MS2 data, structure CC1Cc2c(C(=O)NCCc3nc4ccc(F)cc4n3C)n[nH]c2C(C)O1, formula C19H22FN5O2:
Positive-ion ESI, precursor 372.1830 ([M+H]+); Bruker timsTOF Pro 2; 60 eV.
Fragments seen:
- 30-100%: 177.0830 [C10H10FN2+]
- 5-30%: 110.0408, 135.0557 [C7H7N2O+], 137.0519 [C7H6FN2+], 149.0521 [C8H6FN2+], 162.0596 [C9H7FN2+], 165.0833 [C9H10FN2+], 179.0829 [C9H11N2O2+]
- 0-5%: 83.0297, 109.0457 [C7H6F+], 124.0566, 136.0503 [C6H6N3O+], 151.0676 [C8H8FN2+], 161.0528 [C9H6FN2+]
CCS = 192.9
